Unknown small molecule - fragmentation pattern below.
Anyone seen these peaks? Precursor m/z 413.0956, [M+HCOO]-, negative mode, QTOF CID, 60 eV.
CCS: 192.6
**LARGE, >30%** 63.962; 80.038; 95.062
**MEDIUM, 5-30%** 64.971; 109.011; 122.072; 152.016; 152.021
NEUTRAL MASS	368.0977
PRECURSOR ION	C16H21N4O5S2-
FRAGMENTS	95.062 C5H7N2-; 80.038 C4H4N2-; 63.962 O2S-
FORMULA	C15H20N4O3S2
RDBE	8
GROUPS	sulfone; urea; thiophene; pyrazole
SMILES	Cn1cc(C2CS(=O)(=O)CCN2C(=O)NCCc2ccsc2)cn1
